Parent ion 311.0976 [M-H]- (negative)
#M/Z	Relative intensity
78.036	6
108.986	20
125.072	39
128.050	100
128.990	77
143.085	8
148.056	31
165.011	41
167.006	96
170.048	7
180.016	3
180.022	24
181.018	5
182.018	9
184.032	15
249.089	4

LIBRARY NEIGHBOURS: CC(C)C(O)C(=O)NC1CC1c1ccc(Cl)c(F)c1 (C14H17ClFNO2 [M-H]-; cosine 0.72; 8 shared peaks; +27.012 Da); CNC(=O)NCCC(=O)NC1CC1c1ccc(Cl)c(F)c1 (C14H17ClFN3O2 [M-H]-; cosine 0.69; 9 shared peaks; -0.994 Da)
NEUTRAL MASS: 312.1041
CANDIDATE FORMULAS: C15H18ClFN2O2 (+2.5 ppm), C14H18FN2O3P (+3.1 ppm), C8H15ClF2N8O (+7.5 ppm), C12H22ClFN2O2S (-8.3 ppm), C16H13FN4O2 (+8.4 ppm); 49 CHNOPSFCl formulas within 10 ppm
FORMULA: C15H18ClFN2O2
FRAGMENTS: 167.006 C9H5ClF-, 148.056 C9H7FN-, 128.990 C6H3ClF-, 128.050 C9H6N-, 125.072 C6H9N2O-
SMILES: O=C(NC1CCOCC1)NC1CC1c1ccc(Cl)c(F)c1
NAME: 3-[(1R,2S)-2-(4-chloro-3-fluorophenyl)cyclopropyl]-1-(oxan-4-yl)urea
INSTRUMENT: Bruker timsTOF Pro 2
COLLISION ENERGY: 40 eV
CCS: 175.5
